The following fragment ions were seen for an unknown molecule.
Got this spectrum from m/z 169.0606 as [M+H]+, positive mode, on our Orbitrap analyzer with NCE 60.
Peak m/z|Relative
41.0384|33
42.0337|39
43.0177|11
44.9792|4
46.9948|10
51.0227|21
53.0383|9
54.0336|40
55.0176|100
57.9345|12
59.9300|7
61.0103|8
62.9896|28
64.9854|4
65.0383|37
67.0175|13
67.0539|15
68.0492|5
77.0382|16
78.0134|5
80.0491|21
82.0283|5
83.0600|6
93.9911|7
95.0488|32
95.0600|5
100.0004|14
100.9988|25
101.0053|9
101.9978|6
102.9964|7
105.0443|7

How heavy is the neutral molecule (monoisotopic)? 168.0535. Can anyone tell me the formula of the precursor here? C7H9N2O3+. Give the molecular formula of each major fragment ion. 105.0443 C6H5N2+, 95.0600 C5H7N2+, 83.0600 C4H7N2+. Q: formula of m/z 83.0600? C4H7N2+. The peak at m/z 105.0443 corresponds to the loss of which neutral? CH4O3. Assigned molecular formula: C7H8N2O3. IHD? 5. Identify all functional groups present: carboxylic acid. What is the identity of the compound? 5,6-dimethyl-3-oxo-2,3-dihydropyridazine-4-carboxylic acid. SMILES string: Cc1n[nH]c(=O)c(C(=O)O)c1C.
